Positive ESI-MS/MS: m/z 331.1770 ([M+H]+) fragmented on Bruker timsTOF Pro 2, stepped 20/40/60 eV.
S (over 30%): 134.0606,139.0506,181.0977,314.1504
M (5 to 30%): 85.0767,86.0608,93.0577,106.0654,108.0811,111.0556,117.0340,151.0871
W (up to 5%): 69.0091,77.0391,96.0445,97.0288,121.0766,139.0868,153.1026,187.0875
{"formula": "C17H22N4O3", "smiles": "c1(CCC)noc(CCCC(=O)Nc2ccc(C(N)=O)c(C)c2)n1"}
